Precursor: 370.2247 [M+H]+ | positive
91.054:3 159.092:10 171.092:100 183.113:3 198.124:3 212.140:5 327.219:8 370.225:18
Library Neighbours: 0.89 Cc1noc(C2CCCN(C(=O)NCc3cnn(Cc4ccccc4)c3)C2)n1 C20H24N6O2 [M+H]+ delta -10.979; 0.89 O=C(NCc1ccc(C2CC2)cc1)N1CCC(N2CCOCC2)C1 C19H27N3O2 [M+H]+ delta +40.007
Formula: C20H27N5O2
Precursor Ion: C20H28N5O2+
Diagnostic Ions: 91.054 = benzyl/tropylium
Smiles: N1(C2CCN(C(=O)NCc3cnn(Cc4ccccc4)c3)C2)CCOCC1
Name: N-[(1-benzyl-1H-pyrazol-4-yl)methyl]-3-(morpholin-4-yl)pyrrolidine-1-carboxamide
Instrument: Bruker timsTOF Pro 2
Collision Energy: 20 eV
Ccs: 178.8
